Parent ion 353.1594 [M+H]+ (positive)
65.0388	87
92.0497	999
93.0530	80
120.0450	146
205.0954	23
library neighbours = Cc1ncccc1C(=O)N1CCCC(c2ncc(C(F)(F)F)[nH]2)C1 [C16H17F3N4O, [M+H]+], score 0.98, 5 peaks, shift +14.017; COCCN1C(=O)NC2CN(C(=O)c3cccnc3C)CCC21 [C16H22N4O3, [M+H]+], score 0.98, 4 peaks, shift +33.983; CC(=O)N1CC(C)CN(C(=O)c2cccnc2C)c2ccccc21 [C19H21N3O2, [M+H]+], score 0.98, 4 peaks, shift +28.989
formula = C17H19F3N4O
fragments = 120.0450 C7H6NO+; 92.0497 C6H6N+; 65.0388 C5H5+
smiles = Cc1ncccc1C(=O)N1CCCC(c2nc(C(F)(F)F)cn2C)C1
instrument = Bruker timsTOF Pro 2
collision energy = 60 eV
ccs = 173.7
